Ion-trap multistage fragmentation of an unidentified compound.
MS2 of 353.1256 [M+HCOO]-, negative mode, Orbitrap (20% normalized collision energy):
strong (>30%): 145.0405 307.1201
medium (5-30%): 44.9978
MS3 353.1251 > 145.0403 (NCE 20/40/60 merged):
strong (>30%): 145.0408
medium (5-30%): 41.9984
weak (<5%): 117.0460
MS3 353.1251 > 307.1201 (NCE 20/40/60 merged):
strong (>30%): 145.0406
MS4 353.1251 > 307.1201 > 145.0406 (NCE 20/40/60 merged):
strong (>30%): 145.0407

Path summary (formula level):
C18H17N4O4- -(C10H12N2O3)-> C8H5N2O-
C18H17N4O4- -(CH2O2)-> C17H15N4O2- -(C9H10N2O)-> C8H5N2O-
Give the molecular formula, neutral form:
C17H16N4O2
In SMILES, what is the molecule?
c1ccc2c(=O)n(CCCNC(=O)c3ccncc3)cnc2c1
